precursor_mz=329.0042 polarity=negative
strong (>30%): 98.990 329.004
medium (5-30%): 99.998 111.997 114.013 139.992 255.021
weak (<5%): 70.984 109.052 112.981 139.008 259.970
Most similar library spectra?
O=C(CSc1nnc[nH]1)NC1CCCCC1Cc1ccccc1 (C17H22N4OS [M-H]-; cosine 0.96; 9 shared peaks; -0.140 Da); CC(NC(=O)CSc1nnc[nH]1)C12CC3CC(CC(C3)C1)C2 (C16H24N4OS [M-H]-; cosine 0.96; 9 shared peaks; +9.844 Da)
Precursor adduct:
[M-H]-
Which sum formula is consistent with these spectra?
C12H12Cl2N4OS
Interpreted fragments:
139.992 C4H2N3OS-; 99.998 C2H2N3S-; 98.990 C4H3OS-
Any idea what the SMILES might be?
CC(NC(=O)CSc1nnc[nH]1)c1ccc(Cl)cc1Cl
Instrument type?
Bruker timsTOF Pro 2
CE:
20/40/60 eV combined
Collision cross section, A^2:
170.4
